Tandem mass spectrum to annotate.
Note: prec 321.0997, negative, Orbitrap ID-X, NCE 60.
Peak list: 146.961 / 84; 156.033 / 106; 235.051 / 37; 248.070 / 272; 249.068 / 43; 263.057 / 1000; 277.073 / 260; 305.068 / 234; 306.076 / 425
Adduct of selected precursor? [M-H]-. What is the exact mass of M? 322.1066. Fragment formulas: 306.076 C16H10N4O3-; 305.068 C16H9N4O3-; 277.073 C15H9N4O2-; 263.057 C14H7N4O2-. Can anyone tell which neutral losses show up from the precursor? CH3 (a methyl radical) to 306.076. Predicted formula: C17H14N4O3. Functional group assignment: methoxy, benzene ring, pyrimidine. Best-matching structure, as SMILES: c12ccccc1c1nc(-c3cc(OC)cc(OC)c3)nn1c(=O)[nH]2.
